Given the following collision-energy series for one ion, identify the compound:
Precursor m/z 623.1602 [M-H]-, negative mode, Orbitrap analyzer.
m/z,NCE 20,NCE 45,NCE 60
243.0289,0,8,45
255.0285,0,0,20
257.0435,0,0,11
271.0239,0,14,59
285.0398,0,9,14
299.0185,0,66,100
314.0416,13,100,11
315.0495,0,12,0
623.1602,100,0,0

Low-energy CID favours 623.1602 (C28H31O16-), whereas high-energy CID favours 299.0185 (C15H7O7-).
fragments: 315.0495 C16H11O7-; 314.0416 C16H10O7-; 299.0185 C15H7O7-; 285.0398 C15H9O6-; 271.0239 C14H7O6-; 257.0435 C14H9O5-; 255.0285 C14H7O5-
formula: C28H32O16
np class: Shikimates and Phenylpropanoids / Flavonoids
smiles: COc1cc(-c2oc3cc(O)cc(O)c3c(=O)c2OC2OC(CO)C(O)C(O)C2OC2OC(C)C(O)C(O)C2O)ccc1O
name: Isorhamnetin 3-neohesperidoside
reported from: Calendula officinalis, Zea mays
